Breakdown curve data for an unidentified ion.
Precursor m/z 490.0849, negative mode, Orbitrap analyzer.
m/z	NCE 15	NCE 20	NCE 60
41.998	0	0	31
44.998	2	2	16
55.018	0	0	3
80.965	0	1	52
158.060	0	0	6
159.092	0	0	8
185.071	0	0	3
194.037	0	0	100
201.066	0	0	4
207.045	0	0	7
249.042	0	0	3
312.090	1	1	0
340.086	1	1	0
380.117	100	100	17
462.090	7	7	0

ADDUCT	[M+HCOO]-
FORMULA	C21H20ClN3O4S
SMILES	CC1CS(=O)(=O)N(c2ccc(C(=O)NCCc3c[nH]c4ccccc34)c(Cl)c2)C1=O
